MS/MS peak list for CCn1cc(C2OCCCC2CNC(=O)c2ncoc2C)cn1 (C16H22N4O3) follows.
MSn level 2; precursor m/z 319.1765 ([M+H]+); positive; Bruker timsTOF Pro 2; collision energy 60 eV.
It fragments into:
149.108 18
135.092 21
121.076 28
110.024 100
109.076 36
107.061 24
94.065 37
81.045 38
Collision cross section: 258.7
